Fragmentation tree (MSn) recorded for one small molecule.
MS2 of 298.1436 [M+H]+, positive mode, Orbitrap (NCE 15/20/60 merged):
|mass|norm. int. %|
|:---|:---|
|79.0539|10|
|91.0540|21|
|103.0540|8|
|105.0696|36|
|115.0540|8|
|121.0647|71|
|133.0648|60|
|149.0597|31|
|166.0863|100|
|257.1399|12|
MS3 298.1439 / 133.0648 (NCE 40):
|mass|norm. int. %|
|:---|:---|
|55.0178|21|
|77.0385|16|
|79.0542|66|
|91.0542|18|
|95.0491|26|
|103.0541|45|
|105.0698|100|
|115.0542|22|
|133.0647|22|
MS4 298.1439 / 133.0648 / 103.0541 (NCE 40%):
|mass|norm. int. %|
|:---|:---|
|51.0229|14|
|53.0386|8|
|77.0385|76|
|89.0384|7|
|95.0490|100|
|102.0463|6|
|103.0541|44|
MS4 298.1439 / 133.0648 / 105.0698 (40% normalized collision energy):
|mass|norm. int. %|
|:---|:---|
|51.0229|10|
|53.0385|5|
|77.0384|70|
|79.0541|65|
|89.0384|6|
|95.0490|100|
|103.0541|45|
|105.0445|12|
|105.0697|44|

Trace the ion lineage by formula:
C18H20NO3+, minus C9H11NO2 gives C9H9O+, minus CH2O gives C8H7+
C18H20NO3+, minus C9H11NO2 gives C9H9O+, minus CO gives C8H9+
formula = C18H19NO3
smiles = c12ccccc1C(NC(=O)Cc1cccc(OC)c1)C(O)C2
